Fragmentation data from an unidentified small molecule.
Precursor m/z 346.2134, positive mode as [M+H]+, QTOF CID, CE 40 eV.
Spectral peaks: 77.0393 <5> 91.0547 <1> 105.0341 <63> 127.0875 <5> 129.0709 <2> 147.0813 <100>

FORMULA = C19H27N3O3
GROUPS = amide; urea; benzene ring; piperidine
SMILES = CN(C)C(=O)NC1CCN(C(=O)C2(c3ccccc3)CCCO2)CC1
